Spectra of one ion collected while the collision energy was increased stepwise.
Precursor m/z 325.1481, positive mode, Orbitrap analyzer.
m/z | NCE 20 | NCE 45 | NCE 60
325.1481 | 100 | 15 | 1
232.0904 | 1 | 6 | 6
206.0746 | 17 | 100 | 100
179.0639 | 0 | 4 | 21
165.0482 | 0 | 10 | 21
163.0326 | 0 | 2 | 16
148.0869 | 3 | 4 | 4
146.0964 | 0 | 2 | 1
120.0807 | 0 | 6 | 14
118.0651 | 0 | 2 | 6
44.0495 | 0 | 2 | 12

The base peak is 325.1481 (C18H21N4S+) when the collision energy is low and 206.0746 (C10H12N3S+) when it is high.
ADDUCT: [M+H]+
FRAGMENTS: 206.0746 C10H12N3S+; 165.0482 C8H9N2S+; 163.0326 C8H7N2S+; 120.0807 C8H10N+; 44.0495 C2H6N+
FORMULA: C18H20N4S
SMILES: C1CN(c2ncnc3sc(C)c(C)c23)CCN1c1ccccc1
